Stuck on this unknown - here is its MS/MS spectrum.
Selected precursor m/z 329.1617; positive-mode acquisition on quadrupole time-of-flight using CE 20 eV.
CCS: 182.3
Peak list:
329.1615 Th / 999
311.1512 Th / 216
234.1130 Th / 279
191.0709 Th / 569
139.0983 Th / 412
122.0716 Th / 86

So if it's [M+H]+, the molecule itself is 329.1617 - 1.0073 = 328.1544 Da.
Candidates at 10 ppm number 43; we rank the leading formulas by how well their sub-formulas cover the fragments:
C10H20N10OS +0.6 ppm, 100%
C14H21FN4O4 -0.8 ppm, 100%
C15H25N2O4P -2.3 ppm, 100%
C17H20N4O3 +2.7 ppm, 100%
Fragment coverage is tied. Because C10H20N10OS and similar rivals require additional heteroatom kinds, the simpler C17H20N4O3 is chosen (+2.7 ppm; RDBE 10).
Explained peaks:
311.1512 C17H19N4O2+, loss of water (H2O)
234.1130 C13H16NO3+, loss of C4H5N3
191.0709 C11H11O3+, loss of C6H10N4
139.0983 C6H11N4+, loss of C11H10O3
122.0716 C6H8N3+, loss of C11H13NO3
Likely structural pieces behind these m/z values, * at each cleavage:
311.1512 *c1c(C(=O)NCCNc2ncccn2)ccc2c1OC(C)(C)C2
234.1130 *CCNC(=O)c1ccc2c(c1O)OC(C)(C)C2
191.0709 *C(=O)c1ccc2c(c1O)OC(C)(C)C2
139.0983 *NCCNc1ncccn1
Identification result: 7-hydroxy-2,2-dimethyl-N-{2-[(pyrimidin-2-yl)amino]ethyl}-2,3-dihydro-1-benzofuran-6-carboxamide (C17H20N4O3) with SMILES CC1(C)Cc2ccc(C(=O)NCCNc3ncccn3)c(O)c2O1.
Isomeric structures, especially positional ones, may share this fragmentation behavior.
